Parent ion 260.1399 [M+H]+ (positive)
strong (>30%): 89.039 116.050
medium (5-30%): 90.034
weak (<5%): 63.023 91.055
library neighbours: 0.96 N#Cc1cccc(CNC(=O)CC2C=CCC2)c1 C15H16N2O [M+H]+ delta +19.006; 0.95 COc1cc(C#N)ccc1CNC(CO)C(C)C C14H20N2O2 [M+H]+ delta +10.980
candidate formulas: C7H17N9S (-0.5 ppm), C6H19ClFN7O (+1.0 ppm), C14H17N3O2 (+2.1 ppm), C11H21ClF3N (+4.5 ppm); 12 CHNOPSFCl formulas within 10 ppm
formula: C14H17N3O2
smiles: COc1ccc(C#N)cc1CN1CCNC(=O)CC1
instrument: Bruker timsTOF Pro 2
collision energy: 60 eV
ccs: 163.9
